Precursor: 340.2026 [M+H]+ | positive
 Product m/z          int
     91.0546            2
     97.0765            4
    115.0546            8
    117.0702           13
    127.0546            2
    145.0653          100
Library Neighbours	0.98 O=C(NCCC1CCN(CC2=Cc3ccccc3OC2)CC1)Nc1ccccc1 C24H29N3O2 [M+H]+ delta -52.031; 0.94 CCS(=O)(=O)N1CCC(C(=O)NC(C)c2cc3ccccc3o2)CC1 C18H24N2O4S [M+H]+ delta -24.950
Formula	C20H25N3O2
Fragments	145.0653 C10H9O+, 117.0702 C9H9+, 115.0546 C9H7+, 97.0765 C5H9N2+
Smiles	O(C)C1CC(c2nc(C)c(C)[nH]2)N(CC2=Cc3ccccc3OC2)C1
Instrument	Bruker timsTOF Pro 2
Collision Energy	40 eV
Ccs	177.8
